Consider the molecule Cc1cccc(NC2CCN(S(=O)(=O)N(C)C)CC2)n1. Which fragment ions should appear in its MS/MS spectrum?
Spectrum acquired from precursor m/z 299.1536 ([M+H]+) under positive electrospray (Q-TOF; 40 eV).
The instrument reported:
peak 80.0495 / 3 (C5H6N+)
peak 82.0654 / 15 (C5H8N+)
peak 84.0810 / 28 (C5H10N+)
peak 92.0497 / 7 (C6H6N+)
peak 107.0607 / 5 (C6H7N2+)
peak 108.0117 / 100 (C2H6NO2S+)
peak 109.0762 / 29 (C6H9N2+)
peak 110.0075 / 5
peak 137.0385 / 43
peak 139.0349 / 3
peak 146.0277 / 4 (C5H8NO2S+)
peak 148.0428 / 13 (C5H10NO2S+)
peak 162.1032 / 3 (C9H12N3+)
peak 171.0227 / 17 (C6H7N2O2S+)
peak 191.0856 / 7 (C7H15N2O2S+)
peak 254.0962 / 6 (C11H16N3O2S+)
CCS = 163.0
